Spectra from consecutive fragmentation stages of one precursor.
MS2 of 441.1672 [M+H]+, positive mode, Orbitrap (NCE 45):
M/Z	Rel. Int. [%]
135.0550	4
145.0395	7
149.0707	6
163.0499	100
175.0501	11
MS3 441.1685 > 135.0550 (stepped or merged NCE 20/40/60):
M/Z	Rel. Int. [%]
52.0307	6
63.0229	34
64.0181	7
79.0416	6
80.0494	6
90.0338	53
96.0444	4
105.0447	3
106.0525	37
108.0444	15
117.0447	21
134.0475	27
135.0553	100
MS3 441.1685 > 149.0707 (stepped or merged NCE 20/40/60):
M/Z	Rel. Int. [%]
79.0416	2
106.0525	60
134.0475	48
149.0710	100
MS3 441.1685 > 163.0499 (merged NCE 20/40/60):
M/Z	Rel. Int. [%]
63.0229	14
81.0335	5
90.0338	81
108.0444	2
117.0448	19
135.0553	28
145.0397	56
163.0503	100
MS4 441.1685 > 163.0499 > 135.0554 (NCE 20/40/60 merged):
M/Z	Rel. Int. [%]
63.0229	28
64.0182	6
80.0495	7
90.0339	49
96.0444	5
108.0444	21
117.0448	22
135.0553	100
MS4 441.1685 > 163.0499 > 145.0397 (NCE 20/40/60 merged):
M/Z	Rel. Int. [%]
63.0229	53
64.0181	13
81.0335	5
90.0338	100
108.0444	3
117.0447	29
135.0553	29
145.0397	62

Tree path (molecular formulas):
C24H21N6O3+ -(C17H14N4O2)-> C7H7N2O+
C24H21N6O3+ -(C16H12N4O2)-> C8H9N2O+
C24H21N6O3+ -(C16H14N4O)-> C8H7N2O2+ -(CO)-> C7H7N2O+
C24H21N6O3+ -(C16H14N4O)-> C8H7N2O2+ -(H2O)-> C8H5N2O+
Question: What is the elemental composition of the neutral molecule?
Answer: C24H20N6O3
Question: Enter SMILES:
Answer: COc1ccn2c(C(=O)Nc3ccc(NC(=O)c4cc5ccccn5n4)cc3C)cnc2c1
